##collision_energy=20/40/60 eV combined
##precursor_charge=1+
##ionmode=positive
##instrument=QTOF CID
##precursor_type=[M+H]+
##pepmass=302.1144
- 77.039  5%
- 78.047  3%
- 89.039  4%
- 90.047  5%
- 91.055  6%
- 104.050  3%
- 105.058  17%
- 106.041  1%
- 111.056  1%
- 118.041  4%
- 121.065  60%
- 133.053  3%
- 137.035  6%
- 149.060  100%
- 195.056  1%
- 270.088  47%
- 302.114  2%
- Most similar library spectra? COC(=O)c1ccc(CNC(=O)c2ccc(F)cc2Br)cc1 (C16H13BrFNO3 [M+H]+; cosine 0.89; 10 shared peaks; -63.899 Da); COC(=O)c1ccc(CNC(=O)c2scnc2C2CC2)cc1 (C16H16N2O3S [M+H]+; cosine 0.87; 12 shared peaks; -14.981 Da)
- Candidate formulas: C15H15N3O4 (+2.9 ppm), C9H17F2N3O6 (-4.7 ppm), C9H16N7O3P (+6.3 ppm), C11H21ClFNO5 (-7.0 ppm), C15H16ClN5 (-7.6 ppm); 39 CHNOPSFCl formulas within 10 ppm
- Elemental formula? C15H15N3O4
- Assigned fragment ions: 270.088 C14H12N3O3+; 149.060 C9H9O2+; 137.035 C6H5N2O2+; 121.065 C8H9O+; 105.058 C7H7N+; 91.055 C7H7+; 90.047 C7H6+; 77.039 C6H5+
- Canonical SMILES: COC(=O)c1ccc(CNC(=O)c2ccc(=O)n(C)n2)cc1
